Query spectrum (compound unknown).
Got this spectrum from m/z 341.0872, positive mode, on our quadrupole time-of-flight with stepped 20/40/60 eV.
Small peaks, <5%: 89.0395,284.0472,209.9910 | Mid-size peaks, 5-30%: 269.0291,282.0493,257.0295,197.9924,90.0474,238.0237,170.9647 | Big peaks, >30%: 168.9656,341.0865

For [M+H]+ the neutral molecule weighs 341.0872 - 1.0073 = 340.0799.
Elemental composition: C15H21BrN2O2, +3.8 ppm, RDBE 6.
Going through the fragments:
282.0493 C13H17BrNO+, loss of C2H5NO
269.0291 C11H14BrN2O+, loss of C4H8O
257.0295 C10H14BrN2O+, loss of C5H8O
197.9924 C8H9BrN+, loss of C7H13NO2
168.9656 C7H6Br+, loss of C8H16N2O2
Compound: CNC(=O)CN(Cc1cccc(Br)c1)C1CCOCC1; Formula: C15H21BrN2O2
